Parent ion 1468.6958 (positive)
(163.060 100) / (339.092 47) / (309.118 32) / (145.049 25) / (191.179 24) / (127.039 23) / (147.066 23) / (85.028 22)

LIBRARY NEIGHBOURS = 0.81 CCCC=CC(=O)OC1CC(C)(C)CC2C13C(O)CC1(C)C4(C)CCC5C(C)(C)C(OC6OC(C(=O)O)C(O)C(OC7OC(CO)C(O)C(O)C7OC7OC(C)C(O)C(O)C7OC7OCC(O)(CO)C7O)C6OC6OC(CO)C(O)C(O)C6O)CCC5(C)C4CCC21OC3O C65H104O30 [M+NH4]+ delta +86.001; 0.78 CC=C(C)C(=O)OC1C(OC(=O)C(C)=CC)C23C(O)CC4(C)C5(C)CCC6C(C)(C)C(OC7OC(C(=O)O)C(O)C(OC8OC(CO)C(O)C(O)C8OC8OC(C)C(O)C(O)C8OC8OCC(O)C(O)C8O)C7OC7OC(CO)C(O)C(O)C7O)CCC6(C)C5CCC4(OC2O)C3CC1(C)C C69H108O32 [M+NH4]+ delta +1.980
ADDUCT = [M+NH4]+
NEUTRAL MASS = 1450.6616
FORMULA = C68H106O33
PRECURSOR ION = C68H110NO33+
FRAGMENTS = 309.118 C12H21O9+, 163.060 C6H11O5+, 147.066 C6H11O4+, 145.049 C6H9O4+, 127.039 C6H7O3+
CLASS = Lipids and lipid-like molecules > Prenol lipids > Terpene glycosides
GROUPS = carboxylic acid, ester, alcohol, glycoside
SMILES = CC=C(C)C(=O)OC1C(OC(C)=O)C23C(O)OC4(CCC5C6(C)CCC(OC7OC(C(=O)O)C(O)C(OC8OC(CO)C(O)C(O)C8OC8OC(C)C(O)C(O)C8OC8OCC(O)C(O)C8O)C7OC7OC(CO)C(O)C(O)C7O)C(C)(C)C6CCC5(C)C4(C)CC2OC(C)=O)C3CC1(C)C
INSTRUMENT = Orbitrap ID-X
COLLISION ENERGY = 20% (normalized)
